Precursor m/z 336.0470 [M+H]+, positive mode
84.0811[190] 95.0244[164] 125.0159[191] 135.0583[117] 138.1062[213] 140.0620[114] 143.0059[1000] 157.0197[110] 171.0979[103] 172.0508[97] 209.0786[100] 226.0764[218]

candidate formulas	C13H15ClFNO4S (+0.9 ppm), C17H9F4NS (+1.6 ppm), C14H5N7O4 (-1.7 ppm), C7H16ClFN5O3PS (+3.9 ppm), C7H13F3N5O3PS (-9.4 ppm); 96 CHNOPSFCl formulas within 10 ppm
formula	C13H15ClFNO4S
fragments	143.0059 C7H5ClF+; 84.0811 C5H10N+
groups	carboxylic acid, sulfonamide, benzene ring, piperidine, aryl fluoride, aryl chloride
name	1-[(2-chloro-6-fluorophenyl)methanesulfonyl]piperidine-2-carboxylic acid
smiles	O=C(O)C1CCCCN1S(=O)(=O)Cc1c(F)cccc1Cl
instrument	Bruker timsTOF Pro 2
collision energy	40 eV
ccs	173.4
